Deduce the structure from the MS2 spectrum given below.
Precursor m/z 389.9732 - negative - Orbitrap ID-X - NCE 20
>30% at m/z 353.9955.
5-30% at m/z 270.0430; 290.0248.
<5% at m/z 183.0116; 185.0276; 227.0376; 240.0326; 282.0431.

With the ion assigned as [M+Cl]-, the free molecule has mass 389.9732 - 34.9694 = 355.0038.
Accurate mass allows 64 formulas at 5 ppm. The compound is C12H15Cl2NO5S (-2.8 ppm, 5 rings plus double bonds).
Assigned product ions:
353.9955 C12H14Cl2NO5S-, loss of hydrogen chloride (ClH)
290.0248 C11H13ClNO4S-, loss of CH2Cl2O
270.0430 C11H12NO5S-, loss of CH3Cl3
227.0376 C10H11O4S-, loss of C2H4Cl3NO
Thus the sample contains thiamphenicol (C12H15Cl2NO5S), drawn as CS(=O)(=O)c1ccc(C(O)C(CO)NC(=O)C(Cl)Cl)cc1.
